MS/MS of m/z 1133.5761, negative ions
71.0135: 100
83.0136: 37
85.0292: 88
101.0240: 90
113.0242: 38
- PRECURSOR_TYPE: [M+HCOO]-
- Provide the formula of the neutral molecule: C54H88O22
- Assign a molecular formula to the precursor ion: C55H89O24-
- Assign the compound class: Terpene glycosides
- Structure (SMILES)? CC1OC(OC2C(CO)OC(OC3C(O)C(CO)OC(OC4CCC5(C)C(CCC6(C)C5C=CC57OCC8(CCC(C)(C)CC85)C(O)CC67C)C4(C)CO)C3OC3OC(C)C(O)C(O)C3O)C(O)C2O)C(O)C(O)C1O
- MS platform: Orbitrap ID-X
- Collision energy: 60% (normalized)
